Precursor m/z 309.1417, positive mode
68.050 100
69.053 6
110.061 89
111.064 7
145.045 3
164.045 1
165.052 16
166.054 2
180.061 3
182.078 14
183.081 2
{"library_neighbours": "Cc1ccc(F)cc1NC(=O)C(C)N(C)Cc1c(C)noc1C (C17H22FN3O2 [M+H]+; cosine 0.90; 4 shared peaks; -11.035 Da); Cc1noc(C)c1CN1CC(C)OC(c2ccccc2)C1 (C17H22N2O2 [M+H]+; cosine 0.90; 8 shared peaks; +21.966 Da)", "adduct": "[M+H]+", "formula": "C16H18F2N2O2", "groups": "alcohol, tertiary amine, benzene ring, pyrrolidine, aryl fluoride", "smiles": "Cc1noc(C)c1CN1CC(O)CC1c1ccc(F)c(F)c1", "instrument": "Bruker timsTOF Pro 2", "collision_energy": "40 eV", "ccs": "168.2"}
